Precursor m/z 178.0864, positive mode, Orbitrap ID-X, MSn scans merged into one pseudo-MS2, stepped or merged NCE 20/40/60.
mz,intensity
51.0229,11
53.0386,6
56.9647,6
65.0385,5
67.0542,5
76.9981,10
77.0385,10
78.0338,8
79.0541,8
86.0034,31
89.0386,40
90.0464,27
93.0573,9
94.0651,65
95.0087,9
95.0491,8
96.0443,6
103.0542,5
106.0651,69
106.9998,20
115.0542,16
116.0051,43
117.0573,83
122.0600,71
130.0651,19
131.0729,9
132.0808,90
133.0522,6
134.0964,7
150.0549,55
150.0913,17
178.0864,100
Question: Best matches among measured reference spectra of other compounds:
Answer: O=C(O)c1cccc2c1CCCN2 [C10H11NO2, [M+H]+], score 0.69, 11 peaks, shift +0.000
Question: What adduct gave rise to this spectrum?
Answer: [M+H]+
Question: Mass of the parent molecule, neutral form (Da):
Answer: 177.0790
Question: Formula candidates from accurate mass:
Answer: C10H11NO2 (+0.8 ppm)
Question: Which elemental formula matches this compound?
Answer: C10H11NO2
Question: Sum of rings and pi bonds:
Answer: 6
Question: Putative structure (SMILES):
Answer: O=C(O)c1ccnc2c1CCCC2
